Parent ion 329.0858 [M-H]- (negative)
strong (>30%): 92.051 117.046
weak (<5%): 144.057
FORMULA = C16H12F2N4O2
FRAGMENTS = 144.057 C8H6N3-; 92.051 C6H6N-
SMILES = O=C(Nc1ccc(OC(F)F)cc1)c1cnn(-c2ccccc2)n1
INSTRUMENT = Bruker timsTOF Pro 2
COLLISION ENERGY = 40 eV
CCS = 179.3
